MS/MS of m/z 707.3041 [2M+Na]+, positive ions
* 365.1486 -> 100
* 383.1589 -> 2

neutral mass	342.1580
formula	C19H22N2O4
precursor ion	C38H44N4NaO8+
instrument	Bruker timsTOF Pro 2
collision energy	20 eV
ccs	261.0
